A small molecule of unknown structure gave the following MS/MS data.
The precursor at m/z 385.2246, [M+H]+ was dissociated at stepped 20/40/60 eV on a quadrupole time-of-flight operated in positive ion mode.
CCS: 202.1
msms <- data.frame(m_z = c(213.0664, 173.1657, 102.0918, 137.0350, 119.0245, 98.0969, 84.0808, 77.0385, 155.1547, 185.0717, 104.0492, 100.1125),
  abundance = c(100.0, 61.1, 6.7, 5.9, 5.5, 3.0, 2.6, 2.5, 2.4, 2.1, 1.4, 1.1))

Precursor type [M+H]+; M(neutral) = 385.2246 - 1.0073 = 384.2173 Da.
Candidates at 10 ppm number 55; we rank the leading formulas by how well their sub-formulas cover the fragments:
C21H28N4O3 +3.1 ppm, 99%
C11H26F2N10O3 +4.1 ppm, 91%
C18H32ClF3N2O +4.7 ppm, 91%
C18H29FN4O4 +0.1 ppm, 47%
C19H33N2O4P -1.2 ppm, 47%
Highest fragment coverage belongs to C21H28N4O3, which deviates by +3.1 ppm and has RDBE 10.
Major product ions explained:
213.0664 C12H9N2O2+, loss of C9H20N2O
173.1657 C9H21N2O+, loss of C12H8N2O2
137.0350 C6H5N2O2+, loss of C15H24N2O
119.0245 C6H3N2O+, loss of C15H26N2O2
102.0918 C5H12NO+, loss of C16H17N3O2
Each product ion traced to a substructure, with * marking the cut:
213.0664 *C(=O)Nc1ccnc(Oc2ccccc2)c1
173.1657 *N1CCN(CC(C)O)C(CC)C1
137.0350 *Oc1cc(NC(*)=O)ccn1
119.0245 *C(=O)Nc1ccnc(*)c1
Compound: CCC1CN(C(=O)Nc2ccnc(Oc3ccccc3)c2)CCN1CC(C)O; Formula: C21H28N4O3
